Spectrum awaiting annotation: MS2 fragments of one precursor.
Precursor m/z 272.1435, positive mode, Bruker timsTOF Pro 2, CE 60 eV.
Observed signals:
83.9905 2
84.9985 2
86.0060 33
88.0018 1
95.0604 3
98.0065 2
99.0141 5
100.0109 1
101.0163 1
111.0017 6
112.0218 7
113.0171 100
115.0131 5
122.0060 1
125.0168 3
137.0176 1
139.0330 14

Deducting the [M+H]+ adduct from the precursor gives 272.1435 - 1.0073 = 271.1362 Da.
10 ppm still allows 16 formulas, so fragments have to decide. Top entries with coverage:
C10H15F2N7 +1.9 ppm, 1%
C12H21N3O2S +2.9 ppm, 95%
C11H23ClFNO3 +4.3 ppm, 63%
C10H23FNO4P +5.0 ppm, 2%
Alternative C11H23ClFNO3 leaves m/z 86.0060 unexplained; C12H21N3O2S annotates it as C3H4NS+.
C12H21N3O2S accounts for the largest share of fragment intensity and is selected (+2.9 ppm, RDBE 4).
Working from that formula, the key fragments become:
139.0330 C6H7N2S+, loss of C6H15NO2
125.0168 C5H5N2S+, loss of C7H17NO2
113.0171 C4H5N2S+, loss of C8H17NO2
112.0218 C5H6NS+, loss of C7H16N2O2
111.0017 C4H3N2S+, loss of C8H19NO2
86.0060 C3H4NS+, loss of C9H18N2O2
Give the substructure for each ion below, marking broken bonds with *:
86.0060 *c1nccs1
ID: COCC(O)CNC1CCN(c2nccs2)CC1  FORMULA: C12H21N3O2S
